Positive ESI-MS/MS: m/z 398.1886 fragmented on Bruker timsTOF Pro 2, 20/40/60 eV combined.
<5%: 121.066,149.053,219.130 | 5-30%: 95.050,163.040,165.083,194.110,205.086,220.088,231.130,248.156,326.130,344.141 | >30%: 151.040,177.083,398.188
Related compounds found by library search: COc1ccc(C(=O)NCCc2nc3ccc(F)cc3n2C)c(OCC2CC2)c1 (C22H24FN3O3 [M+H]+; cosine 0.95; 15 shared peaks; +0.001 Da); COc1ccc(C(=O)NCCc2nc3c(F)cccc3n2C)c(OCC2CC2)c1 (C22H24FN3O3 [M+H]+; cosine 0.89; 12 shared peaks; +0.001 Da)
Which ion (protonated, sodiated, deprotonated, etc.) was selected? [M+H]+
Neutral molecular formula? C22H24FN3O3
Write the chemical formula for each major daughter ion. 205.086 C12H13O3+; 177.083 C10H10FN2+; 151.040 C8H7O3+
Write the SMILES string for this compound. COc1ccc(C(=O)NCCc2nc3cc(F)ccc3n2C)c(OCC2CC2)c1
